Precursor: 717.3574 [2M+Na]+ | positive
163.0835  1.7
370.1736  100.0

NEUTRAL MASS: 347.1845
FORMULA: C18H25N3O4
SMILES: COc1ccc(OC)c(C(C)NC(=O)N(C)Cc2c(C)noc2C)c1
INSTRUMENT: Bruker timsTOF Pro 2
COLLISION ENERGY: 20/40/60 eV combined
CCS: 255.8
